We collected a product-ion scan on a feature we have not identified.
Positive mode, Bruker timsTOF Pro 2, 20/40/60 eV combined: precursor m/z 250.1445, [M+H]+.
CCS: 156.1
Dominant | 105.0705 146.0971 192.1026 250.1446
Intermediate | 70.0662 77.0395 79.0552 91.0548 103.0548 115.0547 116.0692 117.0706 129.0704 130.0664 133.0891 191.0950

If [M+H]+ is correct, the neutral compound is 250.1445 - 1.0073 = 249.1372 Da.
10 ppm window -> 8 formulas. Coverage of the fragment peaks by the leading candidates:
C14H19NO3 +2.9 ppm, 83%
C8H20N5O2P +7.1 ppm, 66%
C7H16FN7O2 +9.1 ppm, 82%
We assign C14H19NO3, which fits the MS/MS peaks best (+2.9 ppm; RDBE = 6).
Breaking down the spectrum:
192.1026 C11H14NO2+, loss of C3H6O
146.0971 C10H12N+, loss of C4H8O3
117.0706 C9H9+, loss of C5H11NO3
116.0692 C5H10NO2+, loss of C9H10O
115.0547 C9H7+, loss of C5H13NO3
105.0705 C8H9+, loss of C6H11NO3
91.0548 C7H7+, loss of C7H13NO3; benzyl/tropylium
79.0552 C6H7+, loss of C8H13NO3
77.0395 C6H5+, loss of C8H15NO3; phenyl
Parts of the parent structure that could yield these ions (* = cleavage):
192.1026 *C(c1ccccc1)C(C)N(*)CC(=O)O
117.0706 *C(C)C(*)c1ccccc1
116.0692 *CC(C)N(*)CC(=O)O
115.0547 *C(C)C(*)c1ccccc1
Match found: C14H19NO3 / CC1COC(c2ccccc2)C(C)N1CC(=O)O
